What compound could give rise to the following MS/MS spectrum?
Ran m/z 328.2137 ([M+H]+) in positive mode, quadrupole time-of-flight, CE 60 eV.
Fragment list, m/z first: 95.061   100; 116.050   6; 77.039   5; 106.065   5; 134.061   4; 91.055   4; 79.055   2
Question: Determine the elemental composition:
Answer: C18H25N5O
Question: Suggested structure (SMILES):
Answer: CNc1ccccc1C(=O)N1CCCN(Cc2cnn(C)c2)CC1
